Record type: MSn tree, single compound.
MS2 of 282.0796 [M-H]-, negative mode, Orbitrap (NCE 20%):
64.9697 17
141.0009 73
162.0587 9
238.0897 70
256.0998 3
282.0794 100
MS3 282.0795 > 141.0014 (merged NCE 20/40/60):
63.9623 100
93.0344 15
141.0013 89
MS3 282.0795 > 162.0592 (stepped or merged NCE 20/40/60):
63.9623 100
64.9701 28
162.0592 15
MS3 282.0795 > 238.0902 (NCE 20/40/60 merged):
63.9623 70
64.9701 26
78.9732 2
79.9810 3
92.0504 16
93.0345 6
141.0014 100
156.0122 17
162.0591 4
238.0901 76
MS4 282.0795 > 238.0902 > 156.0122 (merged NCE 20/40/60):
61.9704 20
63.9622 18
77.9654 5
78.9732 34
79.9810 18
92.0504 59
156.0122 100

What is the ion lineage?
C13H16NO4S- -(C7H11NO2)-> C6H5O2S-
C13H16NO4S- -(C7H4O2)-> C6H12NO2S-
C13H16NO4S- -(CO2)-> C12H16NO2S- -(C6H10)-> C6H6NO2S-
Question: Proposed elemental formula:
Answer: C13H17NO4S
Question: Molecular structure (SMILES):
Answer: CC1CCCN(S(=O)(=O)c2ccc(C(=O)O)cc2)C1
